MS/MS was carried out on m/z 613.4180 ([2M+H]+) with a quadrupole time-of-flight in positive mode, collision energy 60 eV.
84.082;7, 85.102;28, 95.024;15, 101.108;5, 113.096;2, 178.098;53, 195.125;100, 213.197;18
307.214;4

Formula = C16H26N4O2
Precursor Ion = C32H53N8O4+
Fragments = 213.197 C12H25N2O+; 195.125 C9H15N4O+; 178.098 C9H12N3O+; 95.024 C4H3N2O+; 85.102 C6H13+
Smiles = CC(C(=O)NC1CCN(C(=O)c2cn[nH]c2)CC1)C(C)(C)C
